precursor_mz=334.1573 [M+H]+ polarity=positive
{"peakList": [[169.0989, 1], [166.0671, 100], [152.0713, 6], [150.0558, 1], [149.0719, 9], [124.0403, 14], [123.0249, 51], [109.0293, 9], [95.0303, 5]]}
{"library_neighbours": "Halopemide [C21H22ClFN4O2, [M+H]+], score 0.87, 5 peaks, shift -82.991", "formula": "C17H20FN3O3", "smiles": "CN(C)Cc1ccoc1C(=O)NCCNC(=O)c1ccc(F)cc1", "instrument": "Bruker timsTOF Pro 2", "collision_energy": "40 eV", "ccs": "176.0"}
